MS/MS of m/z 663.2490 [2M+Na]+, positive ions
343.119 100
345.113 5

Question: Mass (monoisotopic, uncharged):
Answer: 320.1307
Question: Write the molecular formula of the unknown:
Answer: C15H20N4O2S
Question: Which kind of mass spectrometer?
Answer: Bruker timsTOF Pro 2
Question: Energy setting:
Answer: 40 eV
Question: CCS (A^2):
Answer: 259.7
